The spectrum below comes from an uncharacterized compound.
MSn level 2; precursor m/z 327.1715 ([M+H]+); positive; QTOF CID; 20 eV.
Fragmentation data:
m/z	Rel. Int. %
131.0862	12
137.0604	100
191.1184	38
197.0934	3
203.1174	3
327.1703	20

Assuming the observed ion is [M+H]+, M is 327.1715 - 1.0073 = 326.1642 Da.
39 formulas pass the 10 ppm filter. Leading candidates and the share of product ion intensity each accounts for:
C16H23FN2O4 +0.1 ppm, 100%
C12H22N8OS +1.5 ppm, 100%
C19H22N2O3 +3.6 ppm, 100%
Fragments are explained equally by C19H22N2O3 and C16H23FN2O4; identified formula C19H22N2O3 (+3.6 ppm, RDBE 10).
Main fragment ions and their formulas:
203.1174 C12H15N2O+, loss of C7H8O2
197.0934 C9H13N2O3+, loss of C10H10
191.1184 C11H15N2O+, loss of C8H8O2
137.0604 C8H9O2+, loss of C11H14N2O
131.0862 C10H11+, loss of C9H12N2O3
Which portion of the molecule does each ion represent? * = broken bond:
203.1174 *CNC(=O)NC1(C)Cc2ccccc2C1
197.0934 *NC(=O)NCc1ccc(O)c(OC)c1
191.1184 *NC(=O)NC1(C)Cc2ccccc2C1
137.0604 *Cc1ccc(O)c(OC)c1
All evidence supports C19H22N2O3 with the connectivity COc1cc(CNC(=O)NC2(C)Cc3ccccc3C2)ccc1O.
